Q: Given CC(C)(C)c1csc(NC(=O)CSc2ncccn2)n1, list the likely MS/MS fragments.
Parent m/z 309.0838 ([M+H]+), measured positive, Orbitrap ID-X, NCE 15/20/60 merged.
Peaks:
+++ (over 30%) at m/z 125.0163 [C5H5N2S+] 153.0114 [C6H5N2OS+] 157.0791 [C7H13N2S+].
++ (5 to 30%) at m/z 98.0055 113.0164 [C4H5N2S+] 142.0556 [C6H10N2S+].
+ (up to 5%) at m/z 309.0832 [C13H17N4OS2+].
